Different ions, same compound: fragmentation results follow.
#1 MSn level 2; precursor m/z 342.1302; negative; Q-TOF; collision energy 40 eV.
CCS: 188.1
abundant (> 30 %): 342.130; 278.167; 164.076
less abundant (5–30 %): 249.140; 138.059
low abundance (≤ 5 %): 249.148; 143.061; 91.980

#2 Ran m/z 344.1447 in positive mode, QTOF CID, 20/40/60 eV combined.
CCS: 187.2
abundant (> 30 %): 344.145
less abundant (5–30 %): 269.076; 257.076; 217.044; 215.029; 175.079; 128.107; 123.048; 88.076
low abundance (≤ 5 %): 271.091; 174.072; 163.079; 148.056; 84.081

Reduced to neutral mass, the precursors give 343.1375 from 342.1302 as [M-H]-, 343.1374 from 344.1447 as [M+H]+.
Neutral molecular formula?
C15H22FN3O3S
Which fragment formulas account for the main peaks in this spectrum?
from the [M+H]+ precursor, 269.076 C12H14FN2O2S+; 217.044 C8H10FN2O2S+; 215.029 C8H8FN2O2S+; 128.107 C7H14NO+; 88.076 C4H10NO+
Connectivity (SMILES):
CNS(=O)(=O)c1ccc(N2CCC3OCCN(C)C3C2)c(F)c1
